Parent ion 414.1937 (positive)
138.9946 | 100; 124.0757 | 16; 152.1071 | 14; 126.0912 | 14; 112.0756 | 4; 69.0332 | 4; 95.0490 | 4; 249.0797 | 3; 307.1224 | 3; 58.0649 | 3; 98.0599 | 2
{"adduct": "[M+H]+", "candidate_formulas": "C13H25F6N5O3 (+0.6 ppm), C23H28ClN3O2 (-1.4 ppm), C12H27N7O9 (-1.5 ppm); 46 CHNOPSFCl formulas within 5 ppm", "formula": "C23H28ClN3O2", "fragments": "249.0797 C13H14ClN2O+; 152.1071 C9H14NO+; 138.9946 C7H4ClO+; 126.0912 C7H12NO+; 124.0757 C7H10NO+; 112.0756 C6H10NO+; 95.0490 C6H7O+; 69.0332 C4H5O+", "class": "Benzoyl derivatives", "groups": "amide; aniline nitrogen; benzene ring; piperidine; aryl chloride", "smiles": "CN(CCCNC(=O)C1CCCN(C(=O)c2cccc(Cl)c2)C1)c1ccccc1", "instrument": "Orbitrap ID-X", "collision_energy": "NCE 60%"}
